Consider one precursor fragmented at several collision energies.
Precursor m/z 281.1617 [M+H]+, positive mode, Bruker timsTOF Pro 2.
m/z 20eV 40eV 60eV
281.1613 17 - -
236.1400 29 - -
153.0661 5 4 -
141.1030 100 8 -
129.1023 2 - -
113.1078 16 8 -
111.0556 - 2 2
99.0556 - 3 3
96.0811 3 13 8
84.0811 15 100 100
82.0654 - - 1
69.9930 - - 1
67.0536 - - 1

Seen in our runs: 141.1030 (C7H13N2O+) tops the low-energy scan, 84.0811 (C5H10N+) tops the high-energy scan.
- Write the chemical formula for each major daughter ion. 236.1400 C12H18N3O2+, 141.1030 C7H13N2O+, 113.1078 C6H13N2+, 96.0811 C6H10N+, 84.0811 C5H10N+
- So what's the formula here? C13H20N4O3
- SMILES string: Cc1cc(NC(=O)CCN2CCCCC2C(N)=O)no1
